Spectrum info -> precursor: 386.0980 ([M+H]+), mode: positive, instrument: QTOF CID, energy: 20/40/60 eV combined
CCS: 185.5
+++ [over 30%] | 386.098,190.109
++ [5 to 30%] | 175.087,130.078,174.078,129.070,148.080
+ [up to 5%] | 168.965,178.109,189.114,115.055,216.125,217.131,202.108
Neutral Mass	385.0902
Precursor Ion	C18H21BrN5+
Fragments	190.109 C9H12N5+; 175.087 C8H9N5+; 174.078 C8H8N5+; 130.078 C10H10+; 129.070 C10H9+
Formula	C18H20BrN5
Rdbe	11
Groups	benzene ring, pyrimidine, aryl bromide
Smiles	CC(C)c1cc(N2CC(Cc3ccccc3Br)C2)n2ncnc2n1
Name	3-[(2-bromophenyl)methyl]-1-[5-(propan-2-yl)-[1,2,4]triazolo[1,5-a]pyrimidin-7-yl]azetidine
